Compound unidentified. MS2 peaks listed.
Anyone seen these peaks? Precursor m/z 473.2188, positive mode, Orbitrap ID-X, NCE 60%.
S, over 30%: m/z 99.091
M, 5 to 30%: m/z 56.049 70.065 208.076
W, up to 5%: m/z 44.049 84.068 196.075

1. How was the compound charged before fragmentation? [M+H]+
2. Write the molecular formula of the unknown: C27H28N4O4
3. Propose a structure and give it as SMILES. COc1ccc(NC(=O)N2CCN(Cc3nc4cc(-c5ccccc5)ccc4o3)CC2)c(OC)c1
4. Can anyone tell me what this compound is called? N-(2,4-dimethoxyphenyl)-4-[(5-phenyl-1,3-benzoxazol-2-yl)methyl]piperazine-1-carboxamide
